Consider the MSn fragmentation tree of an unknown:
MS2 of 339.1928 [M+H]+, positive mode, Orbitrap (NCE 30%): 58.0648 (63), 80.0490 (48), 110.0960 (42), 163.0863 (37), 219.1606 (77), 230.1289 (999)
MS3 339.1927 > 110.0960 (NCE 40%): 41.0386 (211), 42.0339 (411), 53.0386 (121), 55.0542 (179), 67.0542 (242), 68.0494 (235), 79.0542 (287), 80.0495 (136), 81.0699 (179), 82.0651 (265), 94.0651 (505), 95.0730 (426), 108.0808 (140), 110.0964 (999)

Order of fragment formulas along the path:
C18H23N6O+ -(C11H11N5O)-> C7H12N+
Which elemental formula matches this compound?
C18H22N6O
Annotation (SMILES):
N#Cc1ccnc(OCC2CCCN(Cc3nnc4n3CCC4)C2)c1
